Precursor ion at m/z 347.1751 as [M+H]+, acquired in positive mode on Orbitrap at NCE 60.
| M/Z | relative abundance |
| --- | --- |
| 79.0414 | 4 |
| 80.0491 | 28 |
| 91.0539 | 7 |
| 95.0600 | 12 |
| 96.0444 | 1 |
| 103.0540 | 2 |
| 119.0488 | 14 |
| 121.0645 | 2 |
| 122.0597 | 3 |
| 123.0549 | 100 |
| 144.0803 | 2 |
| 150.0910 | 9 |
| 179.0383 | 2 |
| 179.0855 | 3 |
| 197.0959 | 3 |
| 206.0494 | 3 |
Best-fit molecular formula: C22H22N2O2. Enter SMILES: CCOc1ccc(C(Cc2ccccc2)NC(=O)c2ccncc2)cc1.
